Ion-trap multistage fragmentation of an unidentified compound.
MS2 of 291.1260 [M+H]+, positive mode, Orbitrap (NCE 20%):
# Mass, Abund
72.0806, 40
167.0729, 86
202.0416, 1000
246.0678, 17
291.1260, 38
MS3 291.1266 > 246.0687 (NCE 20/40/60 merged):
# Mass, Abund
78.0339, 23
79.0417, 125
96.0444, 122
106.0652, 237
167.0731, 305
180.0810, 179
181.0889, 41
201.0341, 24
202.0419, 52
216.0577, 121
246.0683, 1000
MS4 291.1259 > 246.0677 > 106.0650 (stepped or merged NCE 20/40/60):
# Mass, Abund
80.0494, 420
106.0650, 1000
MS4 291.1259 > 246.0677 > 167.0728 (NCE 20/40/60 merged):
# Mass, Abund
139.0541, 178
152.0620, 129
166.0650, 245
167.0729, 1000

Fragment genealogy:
C16H20ClN2O+ -(C2H7N)-> C14H13ClNO+ -(C7H5ClO)-> C7H8N+
C16H20ClN2O+ -(C2H7N)-> C14H13ClNO+ -(C2H4ClO)-> C12H9N+
Give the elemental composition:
C16H19ClN2O
Give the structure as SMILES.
CN(C)CCOC(c1ccc(Cl)cc1)c1ccccn1
Name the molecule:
carbinoxamine
